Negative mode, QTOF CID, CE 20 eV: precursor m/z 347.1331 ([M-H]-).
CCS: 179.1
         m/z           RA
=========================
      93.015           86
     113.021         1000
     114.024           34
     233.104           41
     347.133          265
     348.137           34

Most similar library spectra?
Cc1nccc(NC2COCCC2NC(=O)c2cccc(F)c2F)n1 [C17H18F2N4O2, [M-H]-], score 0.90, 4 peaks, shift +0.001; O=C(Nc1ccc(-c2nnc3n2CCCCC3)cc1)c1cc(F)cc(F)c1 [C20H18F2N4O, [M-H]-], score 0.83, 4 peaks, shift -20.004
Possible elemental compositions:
C12H16N10O3 (-0.9 ppm), C17H18F2N4O2 (+1.7 ppm), C12H19ClF2N8 (+4.2 ppm); 75 CHNOPSFCl formulas within 10 ppm
Which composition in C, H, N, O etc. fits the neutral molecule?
C17H18F2N4O2
Any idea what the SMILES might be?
C1CC(=O)N(C)C(c2ccnn2C)C1NC(=O)c1c(F)cccc1F
